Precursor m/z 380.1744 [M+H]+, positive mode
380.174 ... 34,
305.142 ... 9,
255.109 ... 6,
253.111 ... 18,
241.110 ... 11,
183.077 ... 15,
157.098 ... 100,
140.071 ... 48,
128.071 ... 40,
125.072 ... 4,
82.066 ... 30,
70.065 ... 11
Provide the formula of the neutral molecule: C19H26ClN3O3. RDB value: 8. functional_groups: lactam; urea; benzene ring; piperidine; aryl chloride. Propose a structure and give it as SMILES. CC(C)C(CNC(=O)N1CCC2(CC1)NC(=O)CO2)c1ccc(Cl)cc1. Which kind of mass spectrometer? Bruker timsTOF Pro 2. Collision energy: 20 eV. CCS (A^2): 195.8.
